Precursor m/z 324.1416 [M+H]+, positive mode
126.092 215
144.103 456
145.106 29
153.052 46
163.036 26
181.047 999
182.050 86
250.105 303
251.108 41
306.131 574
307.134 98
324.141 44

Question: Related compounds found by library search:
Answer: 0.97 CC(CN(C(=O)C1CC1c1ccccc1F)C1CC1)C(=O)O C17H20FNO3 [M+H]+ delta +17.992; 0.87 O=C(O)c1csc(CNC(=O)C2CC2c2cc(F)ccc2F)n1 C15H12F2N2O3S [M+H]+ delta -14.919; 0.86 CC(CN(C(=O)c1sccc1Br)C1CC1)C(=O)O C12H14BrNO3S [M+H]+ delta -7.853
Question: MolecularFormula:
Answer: C17H19F2NO3
Question: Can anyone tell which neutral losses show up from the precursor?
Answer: H2O (water) to 306.131
Question: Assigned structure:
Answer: Fc1c(F)cccc1C1CC1C(=O)N(CC(C)C(=O)O)C1CC1
Question: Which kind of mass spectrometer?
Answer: Bruker timsTOF Pro 2
Question: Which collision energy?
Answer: 20 eV
Question: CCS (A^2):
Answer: 172.4
